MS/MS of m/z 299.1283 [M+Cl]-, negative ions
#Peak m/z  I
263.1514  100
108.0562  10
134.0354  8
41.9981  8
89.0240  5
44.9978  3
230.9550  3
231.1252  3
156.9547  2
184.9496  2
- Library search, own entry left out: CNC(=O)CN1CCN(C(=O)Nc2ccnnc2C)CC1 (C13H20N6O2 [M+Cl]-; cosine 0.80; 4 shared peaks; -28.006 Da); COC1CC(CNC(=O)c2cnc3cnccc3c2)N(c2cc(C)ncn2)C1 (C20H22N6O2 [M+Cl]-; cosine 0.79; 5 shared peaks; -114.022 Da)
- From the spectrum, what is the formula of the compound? C13H20N4O2
- Diagnostic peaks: 41.9981 = cyanate
- What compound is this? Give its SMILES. COC1(C)CCCN(C(=O)Nc2ccnnc2C)C1
- Which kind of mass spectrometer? Orbitrap ID-X
- Energy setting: merged NCE 15/20/60
